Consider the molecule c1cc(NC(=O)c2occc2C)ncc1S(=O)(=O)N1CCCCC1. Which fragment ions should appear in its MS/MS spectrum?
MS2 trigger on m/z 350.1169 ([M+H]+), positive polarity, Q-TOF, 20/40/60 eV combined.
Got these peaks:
350.1176:100 109.0288:80 84.0813:19 148.0431:10 332.1070:9 267.0438:7 219.0767:7 83.0496:3 121.0400:3 268.0755:3 185.0714:2 78.0344:2 81.0340:2
CCS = 185.8
